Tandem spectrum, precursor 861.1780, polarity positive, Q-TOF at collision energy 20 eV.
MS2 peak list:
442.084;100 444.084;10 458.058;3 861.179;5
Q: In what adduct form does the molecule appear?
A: [2M+Na]+
Q: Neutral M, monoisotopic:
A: 419.0940
Q: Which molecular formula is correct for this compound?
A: C22H17N3O4S
